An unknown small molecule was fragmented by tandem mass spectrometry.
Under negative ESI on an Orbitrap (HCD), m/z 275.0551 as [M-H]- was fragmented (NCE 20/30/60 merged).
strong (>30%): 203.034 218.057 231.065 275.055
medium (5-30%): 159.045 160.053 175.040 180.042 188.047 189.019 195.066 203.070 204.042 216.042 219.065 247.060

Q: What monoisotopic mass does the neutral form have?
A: 276.0634
Q: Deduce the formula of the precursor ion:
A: C14H11O6-
Q: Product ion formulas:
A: 231.065 C13H11O4-; 218.057 C12H10O4-; 203.070 C12H11O3-; 203.034 C11H7O4-; 175.040 C10H7O3-
Q: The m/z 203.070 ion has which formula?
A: C12H11O3-
Q: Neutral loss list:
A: CO2 (carbon dioxide) to 231.065
Q: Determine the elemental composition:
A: C14H12O6
Q: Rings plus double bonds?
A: 9
Q: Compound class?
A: Organoheterocyclic compounds > Benzofurans > Benzofuranones
Q: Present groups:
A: lactone, ketone, phenol, alcohol, methoxy, benzene ring
Q: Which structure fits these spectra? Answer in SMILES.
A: COc1cc(O)c2c(c1)C1(OC2=O)C(C)=CC(=O)C1O
Q: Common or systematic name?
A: Talaroflavone
Q: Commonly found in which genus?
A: Alternaria
